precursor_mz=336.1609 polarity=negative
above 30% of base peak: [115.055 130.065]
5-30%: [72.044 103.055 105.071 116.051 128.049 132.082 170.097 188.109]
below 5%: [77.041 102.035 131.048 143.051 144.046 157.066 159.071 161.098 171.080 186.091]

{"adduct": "[M-H]-", "formula": "C21H23NO3", "precursor_ion": "C21H22NO3-", "fragments": "130.065 C9H8N-, 116.051 C8H6N-, 115.055 C9H7-, 105.071 C8H9-, 103.055 C8H7-", "name": "2-[2-methyl-3-(4-methylphenyl)propanoyl]-1,2,3,4-tetrahydroisoquinoline-7-carboxylic acid", "smiles": "Cc1ccc(CC(C)C(=O)N2CCc3ccc(C(=O)O)cc3C2)cc1", "instrument": "Bruker timsTOF Pro 2", "collision_energy": "60 eV", "ccs": "182.0"}
